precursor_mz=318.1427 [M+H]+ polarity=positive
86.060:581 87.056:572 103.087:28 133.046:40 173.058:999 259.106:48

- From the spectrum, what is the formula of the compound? C14H18F3N3O2
- Composition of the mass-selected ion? C14H19F3N3O2+
- Write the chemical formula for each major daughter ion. 173.058 C9H8F3+, 87.056 C3H7N2O+, 86.060 C4H8NO+
- Structure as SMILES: CC(=O)NCCNC(=O)NCc1ccc(C(F)(F)F)cc1C
- Instrument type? Bruker timsTOF Pro 2
- CE: 40 eV
- Collision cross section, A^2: 173.8
